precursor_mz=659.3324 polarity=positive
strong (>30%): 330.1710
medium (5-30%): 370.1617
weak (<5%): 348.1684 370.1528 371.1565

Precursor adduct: [2M+H]+. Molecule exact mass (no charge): 329.1627. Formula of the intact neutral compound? C19H23NO4. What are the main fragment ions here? 330.1710 C19H24NO4+. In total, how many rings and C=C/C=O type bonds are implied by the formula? 9. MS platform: Bruker timsTOF Pro 2. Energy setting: 20 eV. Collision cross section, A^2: 253.4.
